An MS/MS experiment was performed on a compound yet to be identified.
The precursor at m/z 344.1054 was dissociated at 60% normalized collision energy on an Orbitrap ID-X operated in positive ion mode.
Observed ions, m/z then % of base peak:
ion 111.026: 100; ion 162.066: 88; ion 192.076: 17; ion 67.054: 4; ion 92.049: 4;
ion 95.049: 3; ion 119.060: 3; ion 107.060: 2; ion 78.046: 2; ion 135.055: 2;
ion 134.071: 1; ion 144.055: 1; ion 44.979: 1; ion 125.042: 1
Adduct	[M+H]+
Neutral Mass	343.0991
Formula	C17H17N3O3S
Smiles	Cc1ccc(CCc2nc(-c3cc4c([nH]c3=O)CCOC4)no2)s1
